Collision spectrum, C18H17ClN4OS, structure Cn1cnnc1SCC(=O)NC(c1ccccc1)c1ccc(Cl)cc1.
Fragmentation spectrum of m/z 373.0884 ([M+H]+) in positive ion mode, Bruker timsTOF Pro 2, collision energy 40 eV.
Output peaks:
165.0706 = 36;
166.0784 = 74;
201.0471 = 100
Collision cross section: 193.9
